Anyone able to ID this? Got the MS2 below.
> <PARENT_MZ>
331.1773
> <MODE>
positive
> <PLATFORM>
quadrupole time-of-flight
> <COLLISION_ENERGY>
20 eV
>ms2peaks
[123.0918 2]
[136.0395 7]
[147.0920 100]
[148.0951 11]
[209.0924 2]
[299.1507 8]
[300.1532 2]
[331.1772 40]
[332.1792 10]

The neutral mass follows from [M+H]+ as 331.1773 - 1.0073 = 330.1700 Da.
There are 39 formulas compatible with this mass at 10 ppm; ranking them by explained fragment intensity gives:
C17H22N4O3 +2.5 ppm, 84%
C11H23N8O2P +5.6 ppm, 83%
C10H22N10OS +0.4 ppm, 78%
C14H23FN4O4 -0.9 ppm, 78%
C15H27N2O4P -2.5 ppm, 78%
Highest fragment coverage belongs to C17H22N4O3, which deviates by +2.5 ppm and has RDBE 9.
Formulas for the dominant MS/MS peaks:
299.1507 C16H19N4O2+, loss of methanol (CH4O)
147.0920 C9H11N2+, loss of C8H12N2O3
136.0395 C7H6NO2+, loss of C10H17N3O
Substructures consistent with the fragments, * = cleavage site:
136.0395 *C(=O)c1ccc(OC)nc1
So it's COc1ccc(C(=O)N2CC(OC)CC2c2nc(C)c(C)[nH]2)cn1, which fits C17H22N4O3.
